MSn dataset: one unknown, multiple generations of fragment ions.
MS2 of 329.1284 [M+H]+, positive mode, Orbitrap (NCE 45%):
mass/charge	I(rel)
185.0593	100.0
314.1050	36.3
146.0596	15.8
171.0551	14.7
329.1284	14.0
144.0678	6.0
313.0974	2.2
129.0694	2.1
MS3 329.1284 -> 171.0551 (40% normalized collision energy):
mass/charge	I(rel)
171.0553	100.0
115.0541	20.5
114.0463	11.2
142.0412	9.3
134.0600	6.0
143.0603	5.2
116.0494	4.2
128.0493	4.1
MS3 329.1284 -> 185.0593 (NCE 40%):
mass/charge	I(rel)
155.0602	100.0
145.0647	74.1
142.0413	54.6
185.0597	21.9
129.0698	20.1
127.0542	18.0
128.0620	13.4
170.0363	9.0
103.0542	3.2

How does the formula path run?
C21H17N2O2+ -(C11H10O)-> C10H7N2O+
C21H17N2O2+ -(C9H8N2)-> C12H9O2+
Q: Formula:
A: C21H16N2O2
Q: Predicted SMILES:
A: COc1cc2ccccc2cc1C(=O)Nc1cccc2ncccc12
